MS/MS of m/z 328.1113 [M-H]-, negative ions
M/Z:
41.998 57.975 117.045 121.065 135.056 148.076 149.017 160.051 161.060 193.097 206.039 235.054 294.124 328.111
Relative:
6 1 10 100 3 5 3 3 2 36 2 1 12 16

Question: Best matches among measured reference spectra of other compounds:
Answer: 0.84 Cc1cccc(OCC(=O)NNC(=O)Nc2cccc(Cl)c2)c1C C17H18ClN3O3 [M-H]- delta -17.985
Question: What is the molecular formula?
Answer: C17H19N3O2S
Question: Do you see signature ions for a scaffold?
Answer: 41.998 = cyanate
Question: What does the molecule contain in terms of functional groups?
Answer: amide, aniline nitrogen, benzene ring
Question: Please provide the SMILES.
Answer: Cc1ccc(C)c(OCC(=O)NNC(=S)Nc2ccccc2)c1
Question: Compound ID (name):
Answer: 2-[(2,5-dimethylphenoxy)acetyl]-N-phenylhydrazinecarbothioamide
Question: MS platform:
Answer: Orbitrap ID-X
Question: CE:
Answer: 20% (normalized)
